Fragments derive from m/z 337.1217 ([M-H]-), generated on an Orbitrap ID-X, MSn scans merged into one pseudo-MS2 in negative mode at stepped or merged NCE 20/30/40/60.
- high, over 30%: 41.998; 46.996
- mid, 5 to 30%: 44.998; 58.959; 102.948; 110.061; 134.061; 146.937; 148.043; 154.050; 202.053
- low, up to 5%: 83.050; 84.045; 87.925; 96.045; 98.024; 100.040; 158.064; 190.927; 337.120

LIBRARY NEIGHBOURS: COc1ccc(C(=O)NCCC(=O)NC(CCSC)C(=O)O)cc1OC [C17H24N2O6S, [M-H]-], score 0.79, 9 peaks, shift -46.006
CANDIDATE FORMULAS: C18H23ClO4 (+1.4 ppm), C16H25ClF2OS (+2.1 ppm), C16H22N2O4S (-3.1 ppm); 34 CHNOPSFCl formulas within 5 ppm
FORMULA: C16H22N2O4S
DIAGNOSTIC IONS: 41.998 = cyanate
SMILES: CSCCC(NC(=O)CCNC(=O)c1ccc(C)cc1)C(=O)O
